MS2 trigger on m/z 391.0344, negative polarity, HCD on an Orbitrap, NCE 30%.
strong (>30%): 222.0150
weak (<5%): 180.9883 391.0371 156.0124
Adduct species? [M-H]-
Give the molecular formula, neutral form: C18H17ClN2O2S2
Assign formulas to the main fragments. 222.0150 C11H9ClNS-
Structure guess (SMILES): Cc1nc(-c2ccc(Cl)cc2)sc1CCNS(=O)(=O)c1ccccc1
